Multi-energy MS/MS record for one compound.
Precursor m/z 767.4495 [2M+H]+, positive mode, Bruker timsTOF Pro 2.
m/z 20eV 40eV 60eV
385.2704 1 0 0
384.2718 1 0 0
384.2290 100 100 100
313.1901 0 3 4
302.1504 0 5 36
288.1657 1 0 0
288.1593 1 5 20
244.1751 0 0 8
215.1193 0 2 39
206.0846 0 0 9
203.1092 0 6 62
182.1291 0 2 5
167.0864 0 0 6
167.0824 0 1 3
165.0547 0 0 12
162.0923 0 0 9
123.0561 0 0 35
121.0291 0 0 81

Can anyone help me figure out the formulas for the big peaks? 384.2290 C22H30N3O3+; 302.1504 C16H20N3O3+; 288.1593 C17H22NO3+; 123.0561 C6H7N2O+; 121.0291 C7H5O2+. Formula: C22H29N3O3. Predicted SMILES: CCn1cc(C2CN(C(=O)c3ccc(OC4CCCCC4)cc3)CCO2)cn1.
